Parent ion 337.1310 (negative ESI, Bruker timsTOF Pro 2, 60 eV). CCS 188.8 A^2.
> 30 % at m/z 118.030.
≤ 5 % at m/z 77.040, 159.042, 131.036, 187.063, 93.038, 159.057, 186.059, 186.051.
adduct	[M-H]-
neutral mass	338.1379
precursor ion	C18H17N4O3-
fragments	118.030 C7H4NO-
formula	C18H18N4O3
rdbe	12
groups	amide, methoxy, benzene ring
name	2-methoxy-N-{[5-(4-methoxyphenyl)-1H-1,2,4-triazol-3-yl]methyl}benzamide
smiles	COc1ccc(-c2nc(CNC(=O)c3ccccc3OC)n[nH]2)cc1
